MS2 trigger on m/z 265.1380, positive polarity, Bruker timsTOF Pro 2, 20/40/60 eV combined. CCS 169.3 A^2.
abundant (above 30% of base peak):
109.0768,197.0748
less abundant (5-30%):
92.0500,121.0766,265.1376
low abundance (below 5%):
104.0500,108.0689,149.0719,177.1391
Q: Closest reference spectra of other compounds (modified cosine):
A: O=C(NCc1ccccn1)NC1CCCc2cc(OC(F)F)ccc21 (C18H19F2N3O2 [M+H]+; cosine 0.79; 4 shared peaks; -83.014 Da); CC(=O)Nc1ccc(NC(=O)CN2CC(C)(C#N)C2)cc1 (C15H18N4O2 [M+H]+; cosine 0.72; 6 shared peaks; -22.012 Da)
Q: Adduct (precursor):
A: [M+H]+
Q: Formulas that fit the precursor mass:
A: C9H15F3N6 (-1.2 ppm), C12H25O2PS (-2.1 ppm), C13H25ClOS (-2.8 ppm), C14H20N2OS (+4.1 ppm); 16 CHNOPSFCl formulas within 10 ppm
Q: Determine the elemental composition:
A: C14H20N2OS
Q: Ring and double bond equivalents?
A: 6
Q: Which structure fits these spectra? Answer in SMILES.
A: CSCC(=O)Nc1cccc(NC2CCCC2)c1
